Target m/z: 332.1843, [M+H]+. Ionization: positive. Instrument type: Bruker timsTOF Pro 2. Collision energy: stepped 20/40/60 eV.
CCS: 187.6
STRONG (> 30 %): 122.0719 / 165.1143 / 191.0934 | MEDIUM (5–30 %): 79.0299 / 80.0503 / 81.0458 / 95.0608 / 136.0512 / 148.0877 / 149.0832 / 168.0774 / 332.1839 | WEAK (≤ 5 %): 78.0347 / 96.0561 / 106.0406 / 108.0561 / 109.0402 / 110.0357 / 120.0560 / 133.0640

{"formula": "C15H21N7O2", "groups": "methoxy; aniline nitrogen; urea; piperazine; pyrazole; pyrimidine", "smiles": "COCCn1cc(NC(=O)N2CCN(c3ncccn3)CC2)cn1"}
